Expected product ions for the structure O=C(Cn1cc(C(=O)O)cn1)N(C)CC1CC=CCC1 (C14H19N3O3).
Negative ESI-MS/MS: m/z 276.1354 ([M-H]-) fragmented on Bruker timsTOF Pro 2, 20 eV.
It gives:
{"mass": [276.135, 232.146, 178.100, 150.092, 138.067, 107.026, 81.046], "i": [868, 999, 143, 919, 682, 111, 68]}
Collision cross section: 175.3
